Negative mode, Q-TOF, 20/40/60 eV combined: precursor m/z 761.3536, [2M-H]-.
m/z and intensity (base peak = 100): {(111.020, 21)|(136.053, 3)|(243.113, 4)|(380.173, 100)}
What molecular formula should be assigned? C20H23N5O3
Exercise: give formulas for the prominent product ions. 380.173 C20H22N5O3-, 243.113 C14H15N2O2-, 136.053 C6H6N3O-
SMILES: c1ccc(OC)cc1-n1nc(C)c(C2COCCN2C(=O)c2cc[nH]n2)c1C
